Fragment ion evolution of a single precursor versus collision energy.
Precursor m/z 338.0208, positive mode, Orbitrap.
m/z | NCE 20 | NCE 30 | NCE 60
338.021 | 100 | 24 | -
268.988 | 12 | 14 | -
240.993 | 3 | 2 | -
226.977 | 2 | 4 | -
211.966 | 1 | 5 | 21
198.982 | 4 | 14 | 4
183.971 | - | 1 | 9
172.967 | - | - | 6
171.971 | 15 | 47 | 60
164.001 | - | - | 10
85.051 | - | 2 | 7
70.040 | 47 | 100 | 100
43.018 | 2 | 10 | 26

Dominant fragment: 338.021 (C13H10Cl2N5O2+) at low energy, 70.040 (C2H4N3+) at high energy.
So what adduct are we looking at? [M+H]+
Peak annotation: 268.988 C11H7Cl2N2O2+; 211.966 C9H4Cl2NO+; 70.040 C2H4N3+
State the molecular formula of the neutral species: C13H9Cl2N5O2
SMILES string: c1(-c2c(Cl)cccc2Cl)noc(C)c1C(=O)Nn1cnnc1
